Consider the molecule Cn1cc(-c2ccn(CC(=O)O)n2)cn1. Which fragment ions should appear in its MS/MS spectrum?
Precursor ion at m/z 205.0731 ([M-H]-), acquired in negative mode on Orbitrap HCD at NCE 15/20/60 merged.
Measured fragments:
Small peaks, 0-5%: m/z 81.0454 [C4H5N2-]
Mid-size peaks, 5-30%: m/z 67.0297 [C3H3N2-] / 89.0140 [C5HN2-] / 106.0407 / 116.0249 [C6H2N3-] / 118.0405 [C6H4N3-] / 134.0720 / 143.0357 [C7H3N4-] / 147.0674 [C7H7N4-] / 161.0341
Big peaks, 30-100%: m/z 117.0327 [C6H3N3-] / 132.0563 [C7H6N3-] / 159.0672 [C8H7N4-] / 161.0830 [C8H9N4-] / 205.0728 [C9H9N4O2-]
